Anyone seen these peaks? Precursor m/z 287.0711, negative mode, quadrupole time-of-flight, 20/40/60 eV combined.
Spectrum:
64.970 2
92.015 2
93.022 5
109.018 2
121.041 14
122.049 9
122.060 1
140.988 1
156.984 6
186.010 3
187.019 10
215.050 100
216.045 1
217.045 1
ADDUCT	[M-H]-
FORMULA	C11H16N2O5S
SMILES	CCOc1ccc(S(=O)(=O)N(C)CCC(=O)O)cn1
NAME	3-(N-methyl-6-ethoxypyridine-3-sulfonamido)propanoic acid
